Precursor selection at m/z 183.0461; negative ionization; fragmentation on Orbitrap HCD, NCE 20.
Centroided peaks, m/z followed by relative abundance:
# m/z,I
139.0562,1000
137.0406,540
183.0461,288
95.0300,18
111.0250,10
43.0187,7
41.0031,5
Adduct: [M-H]-
Formula: C9H9FO3
Fragments: 139.0562 C8H8FO-; 137.0406 C8H6FO-
Groups: carboxylic acid, alcohol, benzene ring, aryl fluoride
Smiles: CC(O)(C(=O)O)c1ccc(F)cc1
